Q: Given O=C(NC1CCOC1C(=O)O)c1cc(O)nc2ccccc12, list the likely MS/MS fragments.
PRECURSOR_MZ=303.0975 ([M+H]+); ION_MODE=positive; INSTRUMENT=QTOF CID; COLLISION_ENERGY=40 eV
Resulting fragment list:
<peaks>
[116.0501, 1.00] (C8H6N+)
[144.0449, 0.63] (C9H6NO+)
[172.0398, 0.40] (C10H6NO2+)
[190.0504, 0.13]
[201.0665, 0.04] (C11H9N2O2+)
[89.0394, 0.03]
[171.0557, 0.03] (C10H7N2O+)
[257.0925, 0.02] (C14H13N2O3+)
[128.0500, 0.02] (C9H6N+)
[229.0975, 0.02] (C13H13N2O2+)
[239.0822, 0.02] (C14H11N2O2+)
</peaks>
